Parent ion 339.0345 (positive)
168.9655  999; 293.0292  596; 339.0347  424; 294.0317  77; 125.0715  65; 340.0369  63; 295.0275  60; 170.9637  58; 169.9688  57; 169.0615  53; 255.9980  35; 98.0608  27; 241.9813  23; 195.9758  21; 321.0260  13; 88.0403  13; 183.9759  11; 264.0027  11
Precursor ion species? [M+H]+. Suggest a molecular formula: C14H15BrN2O3. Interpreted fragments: 293.0292 C13H14BrN2O+, 255.9980 C10H11BrNO2+, 169.0615 C7H9N2O3+, 168.9655 C7H6Br+, 125.0715 C6H9N2O+. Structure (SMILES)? Cc1conc1CN(CC(=O)O)Cc1cccc(Br)c1. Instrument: Bruker timsTOF Pro 2. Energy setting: 20 eV. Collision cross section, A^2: 168.4.
